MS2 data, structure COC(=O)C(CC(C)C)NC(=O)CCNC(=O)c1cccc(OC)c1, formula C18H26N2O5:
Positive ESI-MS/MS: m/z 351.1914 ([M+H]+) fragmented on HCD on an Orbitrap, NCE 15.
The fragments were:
|Ion m/z|rel. int.|ion|
|:-:|:-:|:-:|
|86.0963|28|C5H12N+|
|135.0444|35|C8H7O2+|
|146.1176|80|C7H16NO2+|
|206.0811|999|C11H12NO3+|
|319.1652|69|C17H23N2O4+|
|351.1912|104|C18H27N2O5+|
